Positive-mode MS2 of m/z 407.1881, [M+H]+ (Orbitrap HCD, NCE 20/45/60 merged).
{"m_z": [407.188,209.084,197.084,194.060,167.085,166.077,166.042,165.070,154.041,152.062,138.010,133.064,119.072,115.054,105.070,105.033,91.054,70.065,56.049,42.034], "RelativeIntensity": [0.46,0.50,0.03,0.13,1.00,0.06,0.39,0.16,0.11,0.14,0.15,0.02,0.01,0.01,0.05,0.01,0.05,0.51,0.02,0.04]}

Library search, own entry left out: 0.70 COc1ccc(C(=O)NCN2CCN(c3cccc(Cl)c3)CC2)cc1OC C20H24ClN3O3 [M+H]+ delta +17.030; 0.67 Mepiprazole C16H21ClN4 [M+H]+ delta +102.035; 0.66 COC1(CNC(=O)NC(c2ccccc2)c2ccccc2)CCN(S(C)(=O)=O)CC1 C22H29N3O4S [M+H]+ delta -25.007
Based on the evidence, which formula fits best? C25H27ClN2O
Likely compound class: Benzenoids > Benzene and substituted derivatives > Diphenylmethanes
Proposed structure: OC(CN1CCN(c2cccc(Cl)c2)CC1)C(c1ccccc1)c1ccccc1
